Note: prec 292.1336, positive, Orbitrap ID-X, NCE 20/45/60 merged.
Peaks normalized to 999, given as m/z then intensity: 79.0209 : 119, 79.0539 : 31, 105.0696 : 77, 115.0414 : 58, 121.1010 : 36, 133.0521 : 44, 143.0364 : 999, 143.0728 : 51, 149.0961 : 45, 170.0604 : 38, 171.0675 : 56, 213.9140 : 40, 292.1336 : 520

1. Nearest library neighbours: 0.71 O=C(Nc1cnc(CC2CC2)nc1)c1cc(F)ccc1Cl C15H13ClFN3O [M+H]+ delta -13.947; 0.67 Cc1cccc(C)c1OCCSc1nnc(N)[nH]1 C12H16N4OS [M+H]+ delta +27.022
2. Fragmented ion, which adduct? [M+H-H2O]+
3. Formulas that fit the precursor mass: C10H21FN5O3P (+0.9 ppm), C19H19NO3 (+1.3 ppm), C13H20N5O2P (+4.6 ppm); 16 CHNOPSFCl formulas within 5 ppm
4. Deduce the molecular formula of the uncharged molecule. C19H19NO3
5. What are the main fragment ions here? 143.0364 C9H5NO+, 115.0414 C8H5N+, 105.0696 C8H9+
6. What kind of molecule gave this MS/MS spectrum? Indolecarboxylic acids and derivatives
7. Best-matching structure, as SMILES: Cc1ccc(C)c(OCCn2cc(C(=O)O)c3ccccc32)c1
